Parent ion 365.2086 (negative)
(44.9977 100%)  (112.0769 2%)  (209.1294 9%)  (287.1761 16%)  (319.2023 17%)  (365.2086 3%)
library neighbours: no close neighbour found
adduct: [M+HCOO]-
formula: C18H28N2O3
groups: amide; alcohol; methoxy; secondary amine; benzene ring; pyrrolidine
smiles: COC(C1CCCN1)C(C)C(=O)NC(C)C(O)c1ccccc1
name: Dap-NE
instrument: Orbitrap ID-X, MSn scans merged into one pseudo-MS2
collision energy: merged NCE 15/20/40/60
